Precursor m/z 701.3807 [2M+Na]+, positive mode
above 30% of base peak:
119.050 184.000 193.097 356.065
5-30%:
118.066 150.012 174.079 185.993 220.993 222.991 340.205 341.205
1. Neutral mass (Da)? 339.1947
2. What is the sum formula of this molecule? C20H25N3O2
3. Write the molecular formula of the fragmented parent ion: C40H50N6NaO4+
4. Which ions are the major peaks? 193.097 C10H13N2O2+; 118.066 C8H8N+
5. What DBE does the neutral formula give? 10
6. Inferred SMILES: CC1(C)CN(C(=O)CCc2nnc(C3CCCC3)o2)c2ccccc21
7. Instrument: Bruker timsTOF Pro 2
8. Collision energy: 60 eV
9. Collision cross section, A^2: 253.3
